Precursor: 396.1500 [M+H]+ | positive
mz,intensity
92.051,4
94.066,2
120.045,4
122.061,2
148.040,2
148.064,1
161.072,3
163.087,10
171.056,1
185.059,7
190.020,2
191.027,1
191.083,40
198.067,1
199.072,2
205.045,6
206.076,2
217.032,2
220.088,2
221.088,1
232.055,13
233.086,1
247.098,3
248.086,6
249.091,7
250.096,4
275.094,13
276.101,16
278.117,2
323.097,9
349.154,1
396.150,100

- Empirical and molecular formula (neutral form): C20H21N5O2S
- Compound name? N2,N2,6-trimethyl-N5-[4-(methylsulfanyl)-1-phenyl-1H-pyrazol-5-yl]pyridine-2,5-dicarboxamide
- Which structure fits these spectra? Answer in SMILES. CSc1cnn(-c2ccccc2)c1NC(=O)c1ccc(C(=O)N(C)C)nc1C
- MS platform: Bruker timsTOF Pro 2
- Collision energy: 20/40/60 eV combined
- CCS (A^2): 191.1
